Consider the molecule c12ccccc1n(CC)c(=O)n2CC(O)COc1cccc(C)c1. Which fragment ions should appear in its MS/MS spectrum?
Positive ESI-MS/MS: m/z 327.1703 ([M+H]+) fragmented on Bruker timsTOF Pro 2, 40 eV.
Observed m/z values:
**INTENSE** 175.087 [C10H11N2O+]
**MODERATE** 91.054 [C7H7+], 119.061 [C7H7N2+], 119.086 [C9H11+], 147.056 [C8H7N2O+], 163.087 [C9H11N2O+], 173.071 [C10H9N2O+], 201.102 [C12H13N2O+], 219.113 [C12H15N2O2+]
**FAINT** 117.070 [C9H9+], 130.066, 135.055 [C7H7N2O+], 162.079 [C9H10N2O+], 191.082 [C10H11N2O2+]
CCS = 178.9
